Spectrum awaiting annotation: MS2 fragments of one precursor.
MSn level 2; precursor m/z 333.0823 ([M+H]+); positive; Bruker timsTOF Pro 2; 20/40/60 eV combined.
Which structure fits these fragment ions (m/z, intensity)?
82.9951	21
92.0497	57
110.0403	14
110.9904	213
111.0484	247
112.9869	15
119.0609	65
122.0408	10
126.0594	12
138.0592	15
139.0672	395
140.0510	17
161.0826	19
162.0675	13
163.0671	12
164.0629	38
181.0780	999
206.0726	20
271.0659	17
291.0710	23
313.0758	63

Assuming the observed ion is [M+H]+, M is 333.0823 - 1.0073 = 332.0750 Da.
Of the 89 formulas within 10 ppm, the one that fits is C15H13FN4O2S (+2.1 ppm, RDBE 11).
MS2 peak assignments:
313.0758 C15H13N4O2S+, loss of hydrogen fluoride (FH)
181.0780 C9H10FN2O+, loss of C6H4N2OS
139.0672 C7H8FN2+, loss of C8H6N2O2S
119.0609 C7H7N2+, loss of C8H7FN2O2S
92.0497 C6H6N+, loss of C9H8FN3O2S
Substructure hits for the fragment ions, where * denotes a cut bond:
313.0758 *c1ccc(NC(C)=O)cc1NCc1noc(-c2ccsc2)n1
181.0780 *CNc1cc(NC(C)=O)ccc1F
139.0672 *CNc1cc(N*)ccc1F
Annotation: CC(=O)Nc1ccc(F)c(NCc2noc(-c3ccsc3)n2)c1, C15H13FN4O2S
